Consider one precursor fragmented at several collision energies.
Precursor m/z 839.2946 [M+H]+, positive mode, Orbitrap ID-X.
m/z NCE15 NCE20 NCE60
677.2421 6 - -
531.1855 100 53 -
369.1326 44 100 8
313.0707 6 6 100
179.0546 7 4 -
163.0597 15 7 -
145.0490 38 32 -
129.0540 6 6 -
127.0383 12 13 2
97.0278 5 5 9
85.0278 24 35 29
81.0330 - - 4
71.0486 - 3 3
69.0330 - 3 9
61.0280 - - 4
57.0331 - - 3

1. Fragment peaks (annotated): 531.1855 C27H31O11+, 369.1326 C21H21O6+, 163.0597 C6H11O5+, 145.0490 C6H9O4+, 127.0383 C6H7O3+, 85.0278 C4H5O2+
2. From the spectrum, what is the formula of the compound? C39H50O20
3. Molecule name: Epimedin A1
4. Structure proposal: COc1ccc(-c2oc3c(CC=C(C)C)c(OC4OC(CO)C(O)C(O)C4O)cc(O)c3c(=O)c2OC2OC(C)C(O)C(OC3OC(CO)C(O)C(O)C3O)C2O)cc1
5. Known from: Vancouveria hexandra
